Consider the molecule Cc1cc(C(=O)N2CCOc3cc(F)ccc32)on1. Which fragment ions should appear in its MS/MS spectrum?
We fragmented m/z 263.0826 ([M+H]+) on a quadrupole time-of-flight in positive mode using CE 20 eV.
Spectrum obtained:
(82.0289,0.28) "C4H4NO+"|(110.0239,0.57) "C5H4NO2+"|
(152.0514,0.38) "C8H7FNO+"|(153.0589,0.59) "C8H8FNO+"|
(166.0666,0.08) "C9H9FNO+"|(180.0458,0.09) "C9H7FNO2+"|
(222.0563,0.12)|(263.0832,1.00) "C13H12FN2O3+"
CCS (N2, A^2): 153.1
